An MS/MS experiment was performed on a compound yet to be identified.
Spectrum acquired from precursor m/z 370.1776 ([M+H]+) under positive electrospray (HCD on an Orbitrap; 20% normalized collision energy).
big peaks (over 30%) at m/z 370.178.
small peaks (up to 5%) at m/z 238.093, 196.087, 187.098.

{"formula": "C21H19N7", "smiles": "n1c(C2CC2c2nc3c(C)ncc(C)n3n2)c(C)n2ccc3ncccc3c12"}
